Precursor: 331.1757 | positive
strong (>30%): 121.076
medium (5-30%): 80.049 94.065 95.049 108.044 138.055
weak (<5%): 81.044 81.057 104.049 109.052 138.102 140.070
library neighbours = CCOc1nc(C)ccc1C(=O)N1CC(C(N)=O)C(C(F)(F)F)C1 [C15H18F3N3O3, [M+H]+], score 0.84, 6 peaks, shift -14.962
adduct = [M+H]+
candidate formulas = C9H26N6O5S (-0.3 ppm), C17H22N4O3 (-2.3 ppm), C10H27N4O6P (+4.9 ppm); 21 CHNOPSFCl formulas within 5 ppm
formula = C17H22N4O3
precursor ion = C17H23N4O3+
fragments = 121.076 C7H9N2+, 108.044 C6H6NO+, 94.065 C6H8N+
smiles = CCOc1ccc(NC(=O)NC2CCc3[nH]ncc3C2)cc1OC
instrument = Orbitrap ID-X
collision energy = NCE 60%
